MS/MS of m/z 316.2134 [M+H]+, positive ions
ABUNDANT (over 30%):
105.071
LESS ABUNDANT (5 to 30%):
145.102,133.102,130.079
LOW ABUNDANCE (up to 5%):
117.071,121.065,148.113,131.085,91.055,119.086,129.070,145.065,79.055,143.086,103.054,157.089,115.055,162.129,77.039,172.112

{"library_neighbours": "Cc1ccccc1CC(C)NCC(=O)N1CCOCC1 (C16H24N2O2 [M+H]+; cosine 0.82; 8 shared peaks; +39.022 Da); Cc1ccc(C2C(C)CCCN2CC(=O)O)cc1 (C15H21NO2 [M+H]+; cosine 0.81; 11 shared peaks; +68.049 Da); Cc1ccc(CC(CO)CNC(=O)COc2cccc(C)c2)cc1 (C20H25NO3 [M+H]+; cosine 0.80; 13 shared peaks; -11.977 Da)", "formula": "C17H25N5O", "precursor_ion": "C17H26N5O+", "diagnostic_ions": "91.055 = benzyl/tropylium", "smiles": "Cc1ccccc1CC(C)NC(=O)Cn1nnnc1C(C)(C)C", "instrument": "Bruker timsTOF Pro 2", "collision_energy": "40 eV", "ccs": "181.1"}
